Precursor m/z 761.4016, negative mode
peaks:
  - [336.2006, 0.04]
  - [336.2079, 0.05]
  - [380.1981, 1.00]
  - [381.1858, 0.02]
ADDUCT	[2M-H]-
FORMULA	C22H27N3O3
PRECURSOR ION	C44H53N6O6-
FRAGMENTS	380.1981 C22H26N3O3-, 336.2079 C21H26N3O-
SMILES	Cc1cccc(C)c1NC(=O)CN1CCN(Cc2ccc(C(=O)O)cc2)CC1
NAME	4-[(4-{[(2,6-dimethylphenyl)carbamoyl]methyl}piperazin-1-yl)methyl]benzoic acid
INSTRUMENT	Bruker timsTOF Pro 2
COLLISION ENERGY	40 eV
CCS	273.0
